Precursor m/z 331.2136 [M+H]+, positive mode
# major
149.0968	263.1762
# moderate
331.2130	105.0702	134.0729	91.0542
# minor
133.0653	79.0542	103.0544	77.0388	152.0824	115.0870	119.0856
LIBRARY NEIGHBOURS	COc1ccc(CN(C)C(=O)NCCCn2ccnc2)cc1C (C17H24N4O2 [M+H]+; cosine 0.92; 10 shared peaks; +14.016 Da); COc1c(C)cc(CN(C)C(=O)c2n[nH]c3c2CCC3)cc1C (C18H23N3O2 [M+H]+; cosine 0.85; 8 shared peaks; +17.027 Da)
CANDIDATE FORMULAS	C10H28ClFN8O (+1.4 ppm), C18H26N4O2 (+2.3 ppm), C12H28F2N4O4 (-4.7 ppm), C13H26F4N4O (+6.2 ppm), C11H23FN10O (+6.9 ppm); 20 CHNOPSFCl formulas within 10 ppm
FORMULA	C18H26N4O2
FRAGMENTS	263.1762 C15H23N2O2+; 149.0968 C10H13O+; 105.0702 C8H9+
DIAGNOSTIC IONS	91.0542 = benzyl/tropylium; 77.0388 = phenyl
SMILES	COc1c(C)cc(CN(C)C(=O)NCCCn2ccnc2)cc1C
INSTRUMENT	Bruker timsTOF Pro 2
COLLISION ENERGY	20/40/60 eV combined
CCS	174.4
